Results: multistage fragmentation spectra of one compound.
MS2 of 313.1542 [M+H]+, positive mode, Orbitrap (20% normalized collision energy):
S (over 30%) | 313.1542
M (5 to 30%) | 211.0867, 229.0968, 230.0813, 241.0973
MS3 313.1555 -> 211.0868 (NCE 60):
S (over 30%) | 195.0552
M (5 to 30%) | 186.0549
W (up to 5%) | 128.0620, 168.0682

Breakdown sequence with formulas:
C18H21N2O3+ -(C5H10O2)-> C13H11N2O+
formula	C18H20N2O3
smiles	COc1ccccc1-c1ccc(C(=O)NC2CCOCC2)nc1
